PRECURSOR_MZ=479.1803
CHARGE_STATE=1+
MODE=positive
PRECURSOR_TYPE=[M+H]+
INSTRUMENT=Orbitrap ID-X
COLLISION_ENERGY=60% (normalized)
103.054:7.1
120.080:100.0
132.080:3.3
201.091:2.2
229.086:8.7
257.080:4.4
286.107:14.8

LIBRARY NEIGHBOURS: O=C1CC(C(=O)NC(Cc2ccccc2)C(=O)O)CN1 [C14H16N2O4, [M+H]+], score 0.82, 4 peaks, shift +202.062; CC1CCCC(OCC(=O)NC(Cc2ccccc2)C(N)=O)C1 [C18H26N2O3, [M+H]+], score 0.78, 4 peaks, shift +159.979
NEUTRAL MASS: 478.1740
FORMULA: C26H26N2O7
FRAGMENTS: 286.107 C16H16NO4+; 257.080 C15H13O4+; 229.086 C14H13O3+; 120.080 C8H10N+; 103.054 C8H7+
NAME: EiM07-17378
SMILES: O=C(COc1ccc2c3c(c(=O)oc2c1)CCCC3)NCC(=O)NC(Cc1ccccc1)C(=O)O
